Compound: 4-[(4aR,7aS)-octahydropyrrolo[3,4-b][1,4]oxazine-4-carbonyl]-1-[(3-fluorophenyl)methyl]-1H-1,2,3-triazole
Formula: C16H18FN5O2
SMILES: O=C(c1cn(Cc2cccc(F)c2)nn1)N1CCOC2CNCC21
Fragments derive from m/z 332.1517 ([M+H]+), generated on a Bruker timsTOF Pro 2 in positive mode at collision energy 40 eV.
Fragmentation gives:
above 30% of base peak at m/z 109.046 [C7H6F+].
5-30% at m/z 178.066, 176.051, 151.083.
below 5% at m/z 107.061, 98.061 [C5H8NO+], 83.030, 121.046, 108.068, 123.043 [C7H7O2+], 95.048 [C6H7O+], 148.056.
Collision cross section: 184.9
